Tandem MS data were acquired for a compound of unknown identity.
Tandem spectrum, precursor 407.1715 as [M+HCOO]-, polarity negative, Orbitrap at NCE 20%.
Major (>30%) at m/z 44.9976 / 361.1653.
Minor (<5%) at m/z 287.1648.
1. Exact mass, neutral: 362.1729
2. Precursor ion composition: C21H27O8-
3. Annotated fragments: 361.1653 C20H25O6-; 44.9976 CHO2-
4. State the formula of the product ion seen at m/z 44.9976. CHO2-
5. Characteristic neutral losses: CH2O2 (formic acid from the adduct) to 361.1653
6. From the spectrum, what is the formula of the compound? C20H26O6
7. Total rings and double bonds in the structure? 8
8. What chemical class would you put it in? Lipids and lipid-like molecules / Prenol lipids
9. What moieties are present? lactone; ketone; alcohol
10. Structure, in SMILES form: C=C1C(=O)C23C(=O)OC4CCC(C)(C)C5C(O)OCC45C2CCC1C3O
11. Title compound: Enmein, 13-deoxy-19-hydroxy-, (19R)-
